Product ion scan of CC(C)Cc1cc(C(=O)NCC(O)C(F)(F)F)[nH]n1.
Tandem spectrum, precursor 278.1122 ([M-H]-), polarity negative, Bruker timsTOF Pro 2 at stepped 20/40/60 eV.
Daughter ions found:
+++ (30-100%)	208.1092 [C10H14N3O2-]
++ (5-30%)	68.9967 [CF3-]	84.0095 [C3H2NO2-]	123.0931 [C7H11N2-]	278.1119 [C11H15F3N3O2-]
+ (0-5%)	81.0459 [C4H5N2-]	148.0880 [C8H10N3-]	164.1192 [C9H14N3-]	178.0990 [C9H12N3O-]	180.1148
CCS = 162.6
